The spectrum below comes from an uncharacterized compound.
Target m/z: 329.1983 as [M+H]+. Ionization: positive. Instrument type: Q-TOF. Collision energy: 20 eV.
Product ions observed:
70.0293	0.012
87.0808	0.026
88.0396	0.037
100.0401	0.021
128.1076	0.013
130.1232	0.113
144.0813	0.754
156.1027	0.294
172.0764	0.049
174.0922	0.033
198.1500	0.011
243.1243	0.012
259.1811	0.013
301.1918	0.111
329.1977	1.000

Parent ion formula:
C18H25N4O2+
For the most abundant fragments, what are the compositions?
156.1027 C8H14NO2+; 130.1232 C7H16NO+; 88.0396 C3H6NO2+
Give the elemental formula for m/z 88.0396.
C3H6NO2+
Which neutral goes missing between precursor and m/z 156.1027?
C10H11N3
What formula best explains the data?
C18H24N4O2
Substructure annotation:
amide, benzene ring, morpholine
Write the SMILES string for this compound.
Cc1c(CC(=O)N2CCOC(C(C)C)C2)nnn1-c1ccccc1
